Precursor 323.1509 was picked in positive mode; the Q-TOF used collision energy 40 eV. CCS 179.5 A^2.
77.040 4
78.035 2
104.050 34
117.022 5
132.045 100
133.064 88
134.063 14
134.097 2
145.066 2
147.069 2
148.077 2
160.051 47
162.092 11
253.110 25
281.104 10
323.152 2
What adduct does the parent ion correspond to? [M+H]+. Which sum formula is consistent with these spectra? C18H18N4O2. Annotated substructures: amide; benzene ring. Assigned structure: Cc1ccc2c(c1)OC(C)CN2C(=O)c1ccc2c(c1)nnn2C. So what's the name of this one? 2,7-dimethyl-4-(1-methyl-1H-1,2,3-benzotriazole-5-carbonyl)-3,4-dihydro-2H-1,4-benzoxazine.
